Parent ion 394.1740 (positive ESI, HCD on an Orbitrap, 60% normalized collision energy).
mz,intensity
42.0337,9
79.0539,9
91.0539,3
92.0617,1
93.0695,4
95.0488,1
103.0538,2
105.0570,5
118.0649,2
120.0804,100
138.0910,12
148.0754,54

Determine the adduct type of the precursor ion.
[M+H]+
Possible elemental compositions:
C20H22F3N3O2 (+0.8 ppm), C14H28Cl2F3N5 (-1.7 ppm), C18H33ClNO2PS (+2.3 ppm), C11H29Cl2N7O4 (+2.3 ppm), C12H21F2N9O4 (-4.4 ppm); 49 CHNOPSFCl formulas within 5 ppm
Elemental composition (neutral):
C20H22F3N3O2
What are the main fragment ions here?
148.0754 C9H10NO+; 120.0804 C8H10N+; 105.0570 C7H7N+; 91.0539 C7H7+; 79.0539 C6H7+; 42.0337 C2H4N+
Groups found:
amide, aniline nitrogen, benzene ring, pyridine, pyrrolidine, trifluoromethyl
Propose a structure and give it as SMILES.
CN(C)c1cccc(C(=O)N2CCC(COc3cccc(C(F)(F)F)n3)C2)c1
